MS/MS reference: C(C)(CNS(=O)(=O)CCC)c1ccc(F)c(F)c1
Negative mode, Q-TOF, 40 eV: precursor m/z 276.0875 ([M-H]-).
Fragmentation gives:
# DOMINANT (over 30%)
139.0364 [C8H5F2-],141.0526 [C8H7F2-]
# INTERMEDIATE (5 to 30%)
78.9745 [HNO2S-],79.9803 [H2NO2S-],113.0212 [C6H3F2-],119.0301 [C8H4F-]
# MINOR (up to 5%)
64.9707 [HO2S-],99.0256,122.0289 [C3H8NO2S-]
Collision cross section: 161.8
